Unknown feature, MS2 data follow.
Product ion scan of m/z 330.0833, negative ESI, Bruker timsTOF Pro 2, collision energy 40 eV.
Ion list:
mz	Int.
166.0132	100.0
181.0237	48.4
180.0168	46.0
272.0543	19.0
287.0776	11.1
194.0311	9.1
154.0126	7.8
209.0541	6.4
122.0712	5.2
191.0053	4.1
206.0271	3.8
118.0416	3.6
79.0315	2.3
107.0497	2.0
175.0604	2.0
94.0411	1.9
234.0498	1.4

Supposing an [M-H]- ion, M works out to 330.0833 + 1.0073 = 331.0906 Da.
Of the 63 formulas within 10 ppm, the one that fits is C15H14FN5OS (+0.8 ppm, RDBE 11).
Reading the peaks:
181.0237 C8H6FN2S-, loss of C7H7N3O
180.0168 C8H5FN2S-, loss of C7H8N3O
166.0132 C8H5FNS-, loss of C7H8N4O
154.0126 C7H5FNS-, loss of C8H8N4O
122.0712 C6H8N3-, loss of C9H5FN2OS
118.0416 C6H4N3-, loss of C9H9FN2OS
Structural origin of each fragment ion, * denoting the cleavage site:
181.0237 *Nc1nc2cc(F)c(C)cc2s1
180.0168 *Nc1nc2cc(F)c(C)cc2s1
166.0132 *c1nc2cc(F)c(C)cc2s1
154.0126 *c1nc2cc(F)c(*)cc2s1
Name: 3-(5-fluoro-6-methyl-1,3-benzothiazol-2-yl)-1-methyl-1-[(pyrazin-2-yl)methyl]urea; Formula: C15H14FN5OS; SMILES: Cc1cc2sc(NC(=O)N(C)Cc3cnccn3)nc2cc1F
